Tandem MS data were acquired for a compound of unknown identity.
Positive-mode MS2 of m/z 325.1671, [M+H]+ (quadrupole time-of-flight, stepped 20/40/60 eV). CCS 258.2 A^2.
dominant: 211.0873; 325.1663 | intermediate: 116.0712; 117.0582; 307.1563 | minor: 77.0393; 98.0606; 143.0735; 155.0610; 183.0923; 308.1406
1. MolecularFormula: C18H20N4O2
2. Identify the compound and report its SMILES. O=C(N)CC1CN(C(=O)c2nn(-c3ccccc3)c3c2CCC3)C1
